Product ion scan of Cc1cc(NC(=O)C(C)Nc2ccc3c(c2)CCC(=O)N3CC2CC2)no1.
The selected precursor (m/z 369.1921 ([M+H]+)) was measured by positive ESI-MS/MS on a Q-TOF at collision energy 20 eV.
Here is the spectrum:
+++ (>30%): 216.1263, 243.1499, 369.1926 | ++ (5-30%): 99.0557, 153.1030, 189.1027, 271.1449, 315.1458 | + (<5%): 162.0796, 314.1382
